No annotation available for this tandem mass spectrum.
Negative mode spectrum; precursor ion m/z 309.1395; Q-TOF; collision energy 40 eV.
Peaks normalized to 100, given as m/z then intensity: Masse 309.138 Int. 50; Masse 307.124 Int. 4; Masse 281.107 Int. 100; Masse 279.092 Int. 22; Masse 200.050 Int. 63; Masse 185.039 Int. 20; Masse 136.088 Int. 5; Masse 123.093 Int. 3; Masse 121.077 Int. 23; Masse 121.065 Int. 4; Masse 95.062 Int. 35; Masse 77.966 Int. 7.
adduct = [M-H]-
formula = C14H22N4O2S
smiles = Cn1nc(C2CC2)cc1S(=O)(=O)NC1CCNC12CCC2
